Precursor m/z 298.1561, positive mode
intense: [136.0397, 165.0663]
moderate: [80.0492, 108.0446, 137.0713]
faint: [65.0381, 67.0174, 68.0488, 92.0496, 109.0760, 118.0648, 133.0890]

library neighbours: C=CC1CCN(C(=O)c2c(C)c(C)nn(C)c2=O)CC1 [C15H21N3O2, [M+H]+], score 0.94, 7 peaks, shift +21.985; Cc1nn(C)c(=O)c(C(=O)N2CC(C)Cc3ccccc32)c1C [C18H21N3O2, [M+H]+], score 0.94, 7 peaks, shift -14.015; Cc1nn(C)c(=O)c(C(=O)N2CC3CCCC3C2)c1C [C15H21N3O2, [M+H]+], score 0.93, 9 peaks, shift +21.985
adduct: [M+H]+
neutral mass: 297.1477
candidate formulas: C14H20FN3O3 (-0.2 ppm), C17H19N3O2 (+3.7 ppm), C12H20ClN7 (+6.6 ppm), C12H19F4N3O (+8.1 ppm), C10H16FN9O (+8.9 ppm); 22 CHNOPSFCl formulas within 10 ppm
formula: C17H19N3O2
smiles: Cc1nn(C)c(=O)c(C(=O)N2CC(C)c3ccccc32)c1C
instrument: Bruker timsTOF Pro 2
collision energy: 40 eV
ccs: 165.5
